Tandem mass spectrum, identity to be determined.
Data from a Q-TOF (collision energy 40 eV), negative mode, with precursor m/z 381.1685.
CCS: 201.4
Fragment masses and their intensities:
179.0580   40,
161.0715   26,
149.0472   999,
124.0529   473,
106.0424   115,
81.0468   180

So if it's [M-H]-, the molecule itself is 381.1685 + 1.0073 = 382.1758 Da.
Taking C19H22N6O3 from the 85 candidates at 10 ppm (+1.1 ppm error, RDBE 12).
Assigned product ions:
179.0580 C7H7N4O2-, loss of C12H14N2O
149.0472 C6H5N4O-, loss of C13H16N2O2
124.0529 C5H6N3O-, loss of C14H15N3O2
106.0424 C5H4N3-, loss of C14H17N3O3
81.0468 C4H5N2-, loss of C15H16N4O3
Pretty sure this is c1ccc(CC)cc1NC(=O)N1CCOCC1c1noc(-c2cnn(C)c2)n1 - formula checks out as C19H22N6O3.
